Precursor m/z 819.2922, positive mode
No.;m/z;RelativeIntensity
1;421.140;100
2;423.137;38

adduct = [2M+Na]+
neutral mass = 398.1510
formula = C21H23ClN4O2
fragments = 421.140 C21H23ClN4NaO2+
instrument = Bruker timsTOF Pro 2
collision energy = 40 eV
ccs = 277.1
